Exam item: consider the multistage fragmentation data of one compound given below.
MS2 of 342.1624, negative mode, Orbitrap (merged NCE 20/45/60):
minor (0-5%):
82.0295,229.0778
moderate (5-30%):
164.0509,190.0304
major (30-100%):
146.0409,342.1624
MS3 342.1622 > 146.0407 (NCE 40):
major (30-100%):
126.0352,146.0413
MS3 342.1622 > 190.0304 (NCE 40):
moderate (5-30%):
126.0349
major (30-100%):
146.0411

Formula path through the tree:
C19H21FN3O2- -(C10H16N2O2)-> C9H5FN-
Precursor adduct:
[M-H]-
Candidate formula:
C19H22FN3O2
Can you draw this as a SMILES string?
O=C(NCC1CCN1C1CCOCC1)c1cc(F)c2ncccc2c1
